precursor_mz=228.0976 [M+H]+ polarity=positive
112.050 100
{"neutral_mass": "227.0906", "formula": "C9H13N3O4", "fragments": "112.050 C4H6N3O+", "smiles": "Nc1ccn(C2CC(O)C(CO)O2)c(=O)n1", "instrument": "Orbitrap ID-X", "collision_energy": "15% (normalized)"}
